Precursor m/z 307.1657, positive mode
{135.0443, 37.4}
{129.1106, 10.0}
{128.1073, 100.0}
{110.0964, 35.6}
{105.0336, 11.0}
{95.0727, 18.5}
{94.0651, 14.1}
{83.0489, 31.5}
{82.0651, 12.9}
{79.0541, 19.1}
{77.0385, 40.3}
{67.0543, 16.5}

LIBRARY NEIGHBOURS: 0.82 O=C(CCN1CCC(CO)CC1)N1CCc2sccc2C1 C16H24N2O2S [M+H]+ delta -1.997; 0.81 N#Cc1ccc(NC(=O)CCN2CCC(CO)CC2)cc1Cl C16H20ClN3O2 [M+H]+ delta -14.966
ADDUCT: [M+H]+
NEUTRAL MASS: 306.1580
FORMULA: C16H22N2O4
FRAGMENTS: 135.0443 C8H7O2+, 128.1073 C7H14NO+, 110.0964 C7H12N+, 95.0727 C6H9N+, 83.0489 C5H7O+, 79.0541 C6H7+, 77.0385 C6H5+, 67.0543 C5H7+
DIAGNOSTIC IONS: 77.0385 = phenyl
RDBE: 7
NAME: N-[(1,3-dioxaindan-4-yl)methyl]-2-[4-(hydroxymethyl)piperidin-1-yl]acetamide
SMILES: O=C(CN1CCC(CO)CC1)NCc1cccc2c1OCO2
INSTRUMENT: Bruker timsTOF Pro 2
COLLISION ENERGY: 60 eV
CCS: 178.6
